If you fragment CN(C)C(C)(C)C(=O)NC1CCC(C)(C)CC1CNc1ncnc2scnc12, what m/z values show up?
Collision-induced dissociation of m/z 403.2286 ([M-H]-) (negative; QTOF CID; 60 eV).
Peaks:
m/z & Abundance & label \\
123.997 & 0.13 &  \\
151.008 & 1.00 & C5H3N4S- \\
163.007 & 0.10 & C6H3N4S- \\
164.016 & 0.05 &  \\
403.233 & 0.03 &  \\
